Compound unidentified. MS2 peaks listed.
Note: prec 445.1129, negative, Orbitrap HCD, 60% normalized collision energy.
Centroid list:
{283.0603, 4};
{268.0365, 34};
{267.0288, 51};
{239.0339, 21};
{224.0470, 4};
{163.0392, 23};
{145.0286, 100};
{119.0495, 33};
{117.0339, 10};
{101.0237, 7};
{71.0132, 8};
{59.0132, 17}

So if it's [M-H]-, the molecule itself is 445.1129 + 1.0073 = 446.1202 Da.
A 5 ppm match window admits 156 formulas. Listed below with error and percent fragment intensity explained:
C19H14N10O4 +0.5 ppm, 100%
C23H23FO6S +0.5 ppm, 100%
C22H22O10 -2.5 ppm, 100%
Coverage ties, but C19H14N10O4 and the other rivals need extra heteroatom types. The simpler C22H22O10 is right (-2.5 ppm; RDBE 12).
Which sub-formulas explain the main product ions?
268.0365 C15H8O5-, loss of C7H13O5
267.0288 C15H7O5-, loss of C7H14O5
239.0339 C14H7O4-, loss of C8H14O6
163.0392 C9H7O3-, loss of C13H14O7
145.0286 C9H5O2-, loss of C13H16O8
Answer: Oroxylin 7-O-glucoside; C22H22O10; COc1c(OC2OC(CO)C(O)C(O)C2O)cc2oc(-c3ccccc3)cc(=O)c2c1O
Predicted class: Phenylpropanoids and polyketides > Flavonoids
